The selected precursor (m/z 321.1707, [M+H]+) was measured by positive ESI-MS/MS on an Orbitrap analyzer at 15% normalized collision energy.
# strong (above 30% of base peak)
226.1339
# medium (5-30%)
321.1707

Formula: C19H20N4O
Smiles: c1ccc2c(N3CCCC(COc4ccncc4)C3)ncnc2c1
